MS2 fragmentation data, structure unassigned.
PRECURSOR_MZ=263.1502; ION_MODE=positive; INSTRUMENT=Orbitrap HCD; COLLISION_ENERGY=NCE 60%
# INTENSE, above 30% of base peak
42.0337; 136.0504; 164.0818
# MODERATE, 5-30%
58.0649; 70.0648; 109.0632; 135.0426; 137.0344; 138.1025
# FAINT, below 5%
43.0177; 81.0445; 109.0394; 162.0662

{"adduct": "[M+H]+", "formula": "C13H18N4O2", "smiles": "CCN(C(C)=O)c1ccc(NC(=O)NC2CC2)cn1"}
